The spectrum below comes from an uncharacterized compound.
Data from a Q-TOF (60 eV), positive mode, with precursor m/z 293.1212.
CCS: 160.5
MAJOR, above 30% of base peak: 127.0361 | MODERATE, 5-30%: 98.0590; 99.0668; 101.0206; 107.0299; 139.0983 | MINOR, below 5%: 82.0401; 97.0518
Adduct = [M+H]+
Formula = C14H14F2N4O
Smiles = Cc1nnc(NC(=O)Cc2ccc(F)cc2F)n1C1CC1
